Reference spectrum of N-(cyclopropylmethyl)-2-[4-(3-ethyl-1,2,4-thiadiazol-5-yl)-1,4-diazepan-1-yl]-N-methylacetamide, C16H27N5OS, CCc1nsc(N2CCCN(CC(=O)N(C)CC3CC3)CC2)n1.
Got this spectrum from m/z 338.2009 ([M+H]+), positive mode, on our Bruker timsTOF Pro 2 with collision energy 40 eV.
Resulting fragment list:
large (30-100%): 70.0656 [C4H8N+], 127.0327 [C5H7N2S+], 170.0749 [C7H12N3S+], 182.0752 [C8H12N3S+], 225.1173 [C10H17N4S+]. medium (5-30%): 96.0812 [C6H10N+], 111.0919 [C6H11N2+], 115.0329 [C4H7N2S+], 125.0168 [C5H5N2S+], 142.0437 [C5H8N3S+], 156.0593 [C6H10N3S+], 180.0595 [C8H10N3S+], 184.0709. small (0-5%): 100.0220, 168.0604 [C7H10N3S+], 227.1143.
